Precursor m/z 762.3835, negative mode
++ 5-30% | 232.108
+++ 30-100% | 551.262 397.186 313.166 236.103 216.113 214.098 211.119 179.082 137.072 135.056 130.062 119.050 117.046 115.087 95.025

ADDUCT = [M-H]-
FORMULA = C39H53N7O9
CLASS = Organic acids and derivatives > Carboxylic acids and derivatives > Amino acids, peptides, and analogues
GROUPS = lactam; phenol; alcohol; benzene ring; pyrrolidine
SMILES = CCC(C)C1NC(=O)C2CCCN2C(=O)C(C(C)C)NC(=O)c2ccccc2NC(=O)C(Cc2ccc(O)cc2)NC(=O)C(C)NC(=O)C(C(C)O)NC1=O
INSTRUMENT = Orbitrap ID-X, MSn scans merged into one pseudo-MS2
COLLISION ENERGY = NCE 20/30/40/60 merged
